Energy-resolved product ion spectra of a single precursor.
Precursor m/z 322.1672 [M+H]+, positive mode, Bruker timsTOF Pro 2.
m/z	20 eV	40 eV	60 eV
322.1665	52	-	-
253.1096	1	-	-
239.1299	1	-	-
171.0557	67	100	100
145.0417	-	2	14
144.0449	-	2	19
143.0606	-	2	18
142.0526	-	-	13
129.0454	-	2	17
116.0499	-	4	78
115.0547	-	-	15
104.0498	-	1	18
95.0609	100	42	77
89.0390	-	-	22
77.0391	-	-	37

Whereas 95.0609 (C5H7N2+) is the most intense fragment under gentle conditions, 171.0557 (C10H7N2O+) prevails under harsh ones.
Question: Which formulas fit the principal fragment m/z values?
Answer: 171.0557 C10H7N2O+, 145.0417 C8H5N2O+, 143.0606 C9H7N2+, 142.0526 C9H6N2+, 95.0609 C5H7N2+, 77.0391 C6H5+
Question: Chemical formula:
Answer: C18H19N5O
Question: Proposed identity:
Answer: N-cyclopropyl-N-[(1-methyl-1H-imidazol-2-yl)methyl]-1-phenyl-1H-pyrazole-4-carboxamide
Question: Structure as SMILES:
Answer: Cn1ccnc1CN(C(=O)c1cnn(-c2ccccc2)c1)C1CC1
